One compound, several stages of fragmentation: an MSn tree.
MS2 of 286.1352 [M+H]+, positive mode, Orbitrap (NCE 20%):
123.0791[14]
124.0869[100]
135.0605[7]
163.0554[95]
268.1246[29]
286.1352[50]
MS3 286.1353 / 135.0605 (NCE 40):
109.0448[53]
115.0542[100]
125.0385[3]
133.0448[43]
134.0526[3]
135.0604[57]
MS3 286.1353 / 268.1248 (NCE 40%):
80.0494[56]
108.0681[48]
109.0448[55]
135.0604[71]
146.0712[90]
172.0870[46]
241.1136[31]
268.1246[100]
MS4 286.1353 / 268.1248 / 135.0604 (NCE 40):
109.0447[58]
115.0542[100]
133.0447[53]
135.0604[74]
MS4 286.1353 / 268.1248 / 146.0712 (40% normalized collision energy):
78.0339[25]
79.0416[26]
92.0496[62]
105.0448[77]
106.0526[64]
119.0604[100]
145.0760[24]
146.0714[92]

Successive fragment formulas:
C16H17FN3O+, minus C7H9N3O gives C9H8F+
C16H17FN3O+, minus H2O gives C16H15FN3+, minus C7H7N3 gives C9H8F+
C16H17FN3O+, minus H2O gives C16H15FN3+, minus C8H7F gives C8H8N3+
- Which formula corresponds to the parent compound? C16H16FN3O
- Resolved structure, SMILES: Cc1cc(CNC(=O)C2CC2c2ccc(F)cc2)ncn1
